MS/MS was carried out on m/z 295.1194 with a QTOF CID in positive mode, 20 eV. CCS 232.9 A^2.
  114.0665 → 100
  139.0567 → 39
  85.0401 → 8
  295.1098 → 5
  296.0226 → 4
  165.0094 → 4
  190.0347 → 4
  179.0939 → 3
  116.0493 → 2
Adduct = [M+H]+
Formula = C13H15FN4O3
Groups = methoxy; urea; benzene ring; aryl fluoride
Smiles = COc1cc(F)cc(CNC(=O)NCc2nc(C)no2)c1
